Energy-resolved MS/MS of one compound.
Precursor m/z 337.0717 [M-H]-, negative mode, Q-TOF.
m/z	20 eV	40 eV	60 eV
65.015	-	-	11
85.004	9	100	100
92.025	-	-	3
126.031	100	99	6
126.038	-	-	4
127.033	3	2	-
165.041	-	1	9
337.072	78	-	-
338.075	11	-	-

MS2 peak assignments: 126.031 C4H4N3O2-
What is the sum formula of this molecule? C14H15ClN4O4
Compound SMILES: COC(CNC(=O)c1n[nH]c(C)c1[N+](=O)[O-])c1cccc(Cl)c1
